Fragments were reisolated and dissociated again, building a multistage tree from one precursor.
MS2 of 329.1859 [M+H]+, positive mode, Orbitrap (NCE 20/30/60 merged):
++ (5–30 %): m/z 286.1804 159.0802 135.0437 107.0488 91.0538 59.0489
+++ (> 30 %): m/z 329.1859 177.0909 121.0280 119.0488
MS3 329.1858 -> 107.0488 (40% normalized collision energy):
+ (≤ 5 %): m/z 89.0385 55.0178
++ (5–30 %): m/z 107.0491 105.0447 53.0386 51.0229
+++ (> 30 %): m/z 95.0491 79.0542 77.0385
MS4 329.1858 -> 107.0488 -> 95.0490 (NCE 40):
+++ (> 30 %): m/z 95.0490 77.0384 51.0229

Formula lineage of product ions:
C19H25N2O3+ -(C12H18N2O2)-> C7H7O+ -(C)-> C6H7O+
1. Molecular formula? C19H24N2O3
2. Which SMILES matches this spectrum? CCCCOc1ccccc1C(=O)Nc1onc2c1CC(C)CC2
